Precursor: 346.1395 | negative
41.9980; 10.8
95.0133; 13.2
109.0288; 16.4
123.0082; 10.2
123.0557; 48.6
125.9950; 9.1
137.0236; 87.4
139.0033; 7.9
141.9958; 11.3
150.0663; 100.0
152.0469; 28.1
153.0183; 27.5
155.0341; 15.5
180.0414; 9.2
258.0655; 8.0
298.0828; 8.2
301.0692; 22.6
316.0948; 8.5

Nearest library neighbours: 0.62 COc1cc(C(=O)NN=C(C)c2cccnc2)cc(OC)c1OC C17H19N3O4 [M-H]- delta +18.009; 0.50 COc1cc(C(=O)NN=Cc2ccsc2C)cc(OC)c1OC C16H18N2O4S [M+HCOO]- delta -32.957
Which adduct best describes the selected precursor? [M-H]-
Based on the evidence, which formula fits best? C17H21N3O5
Which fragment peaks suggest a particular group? 41.9980 = cyanate
Canonical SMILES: COc1cc(C(=O)NCc2nc(=O)c(C)c(C)[nH]2)cc(OC)c1OC
MS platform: Orbitrap ID-X
Collision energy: 60% (normalized)
